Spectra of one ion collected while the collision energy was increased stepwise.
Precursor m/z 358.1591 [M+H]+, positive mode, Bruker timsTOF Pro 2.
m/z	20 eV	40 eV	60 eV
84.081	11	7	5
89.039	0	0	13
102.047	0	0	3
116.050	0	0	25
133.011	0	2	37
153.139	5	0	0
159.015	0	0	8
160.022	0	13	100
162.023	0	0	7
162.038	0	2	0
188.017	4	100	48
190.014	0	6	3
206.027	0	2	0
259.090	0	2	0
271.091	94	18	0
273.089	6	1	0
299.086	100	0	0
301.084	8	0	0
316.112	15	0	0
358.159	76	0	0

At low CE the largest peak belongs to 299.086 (C16H15N2O2S+); by high CE, 160.022 (C9H6NS+) is largest.
Fragment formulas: 316.112 C16H18N3O2S+, 299.086 C16H15N2O2S+, 271.091 C15H15N2OS+, 188.017 C10H6NOS+, 160.022 C9H6NS+, 84.081 C5H10N+. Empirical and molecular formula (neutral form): C19H23N3O2S. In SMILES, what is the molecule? C1C(=O)N(C(C)C)C(C)(C)CN1C(=O)c1nc(-c2ccccc2)cs1. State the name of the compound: 6,6-dimethyl-4-(4-phenyl-1,3-thiazole-2-carbonyl)-1-(propan-2-yl)piperazin-2-one.
